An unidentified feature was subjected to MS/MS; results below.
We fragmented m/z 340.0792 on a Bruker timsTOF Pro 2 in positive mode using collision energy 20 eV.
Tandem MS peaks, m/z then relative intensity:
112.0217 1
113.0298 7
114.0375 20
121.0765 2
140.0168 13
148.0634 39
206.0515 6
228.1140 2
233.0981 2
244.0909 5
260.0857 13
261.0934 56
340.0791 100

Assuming [M+H]+, subtracting the adduct gives 340.0792 - 1.0073 = 339.0719 Da for the neutral.
Of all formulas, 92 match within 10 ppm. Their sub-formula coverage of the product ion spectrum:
C7H14F4N5O4P -0.1 ppm, 73%
C12H17ClF2N3O2P +1.3 ppm, 74%
C14H17N3O3S2 +2.3 ppm, 100%
C13H19ClFNO4S +3.5 ppm, 70%
C12H19FNO5PS +4.0 ppm, 70%
Preferred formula C14H17N3O3S2 -- +2.3 ppm, RDBE 8, strongest fragment support.
Which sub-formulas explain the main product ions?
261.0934 C13H15N3OS+, loss of CH3O2S
260.0857 C13H14N3OS+, loss of CH4O2S
244.0909 C13H14N3S+, loss of CH4O3S
148.0634 C8H8N2O+, loss of C6H10NO2S2
140.0168 C6H6NOS+, loss of C8H12N2O2S
114.0375 C5H8NS+, loss of C9H10N2O3S
113.0298 C5H7NS+, loss of C9H11N2O3S
Interpreted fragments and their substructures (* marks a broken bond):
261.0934 *N(C)c1ccccc1NC(=O)c1cnc(CC)s1
260.0857 *N(C)c1ccccc1NC(=O)c1cnc(CC)s1
148.0634 *C(=O)Nc1ccccc1N(*)C
140.0168 *C(=O)c1cnc(CC)s1
Correct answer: CCc1ncc(C(=O)Nc2ccccc2N(C)S(C)(=O)=O)s1 with formula C14H17N3O3S2
